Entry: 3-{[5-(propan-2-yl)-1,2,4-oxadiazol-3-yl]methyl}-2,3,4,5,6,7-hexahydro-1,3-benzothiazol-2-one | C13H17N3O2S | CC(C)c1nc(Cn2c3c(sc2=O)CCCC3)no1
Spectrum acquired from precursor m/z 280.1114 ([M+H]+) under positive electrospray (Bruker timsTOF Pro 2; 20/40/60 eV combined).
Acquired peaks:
high [>30%]: 140.0537 [C7H10NS+] 168.0483 [C8H10NOS+]. mid [5-30%]: 79.0547 98.0064 [C4H4NS+] 112.0222 [C5H6NS+] 150.1032 210.0701 [C9H12N3OS+] 220.1452 280.1126 [C13H18N3O2S+]. low [<5%]: 77.0390 85.0108 113.0424 125.0716 [C6H9N2O+] 202.1350.
Ion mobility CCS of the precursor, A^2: 162.2
